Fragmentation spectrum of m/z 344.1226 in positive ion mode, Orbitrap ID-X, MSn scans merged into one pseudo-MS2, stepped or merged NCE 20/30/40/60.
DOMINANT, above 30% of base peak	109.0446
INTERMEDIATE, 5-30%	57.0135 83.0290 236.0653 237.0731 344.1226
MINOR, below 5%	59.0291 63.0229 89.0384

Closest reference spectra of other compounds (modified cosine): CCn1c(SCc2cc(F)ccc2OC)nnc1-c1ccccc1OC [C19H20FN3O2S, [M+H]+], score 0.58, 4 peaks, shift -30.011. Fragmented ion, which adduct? [M+H]+. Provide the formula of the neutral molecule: C18H18FN3OS. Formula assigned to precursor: C18H19FN3OS+. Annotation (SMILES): c1(OCc2nnc(SCc3ccc(F)cc3)n2C)ccccc1C.
